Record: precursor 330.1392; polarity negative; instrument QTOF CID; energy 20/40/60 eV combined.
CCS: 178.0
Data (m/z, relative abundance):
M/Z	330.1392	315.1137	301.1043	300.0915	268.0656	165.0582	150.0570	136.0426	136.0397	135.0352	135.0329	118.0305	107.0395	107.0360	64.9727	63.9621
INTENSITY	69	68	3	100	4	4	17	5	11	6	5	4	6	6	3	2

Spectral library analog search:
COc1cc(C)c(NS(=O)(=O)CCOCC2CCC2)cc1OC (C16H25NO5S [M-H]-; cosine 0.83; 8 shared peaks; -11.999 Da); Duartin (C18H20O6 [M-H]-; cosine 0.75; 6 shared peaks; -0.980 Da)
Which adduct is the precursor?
[M-H]-
Formula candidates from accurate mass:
C15H25NO5S (+3.4 ppm), C13H28ClFNO3P (-4.4 ppm), C11H16F3N9 (-4.8 ppm); 41 CHNOPSFCl formulas within 10 ppm
Composition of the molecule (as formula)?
C15H25NO5S
Precursor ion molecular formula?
C15H24NO5S-
Translate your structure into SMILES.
COc1cc(C)c(NS(=O)(=O)CC(OC)C(C)C)cc1OC
Which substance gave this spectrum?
N-(4,5-dimethoxy-2-methylphenyl)-2-methoxy-3-methylbutane-1-sulfonamide
